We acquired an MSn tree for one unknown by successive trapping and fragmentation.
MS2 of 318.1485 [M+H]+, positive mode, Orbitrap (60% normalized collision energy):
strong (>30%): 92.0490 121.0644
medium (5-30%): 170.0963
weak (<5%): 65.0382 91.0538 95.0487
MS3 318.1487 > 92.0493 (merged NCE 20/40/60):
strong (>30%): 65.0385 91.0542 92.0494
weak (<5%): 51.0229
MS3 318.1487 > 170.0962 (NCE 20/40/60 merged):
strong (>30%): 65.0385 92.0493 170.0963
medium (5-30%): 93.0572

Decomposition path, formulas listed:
C21H20NO2+ -(C15H14O2)-> C6H6N+
C21H20NO2+ -(C9H8O2)-> C12H12N+
FORMULA	C21H19NO2
SMILES	COc1ccc(CC(=O)N(c2ccccc2)c2ccccc2)cc1
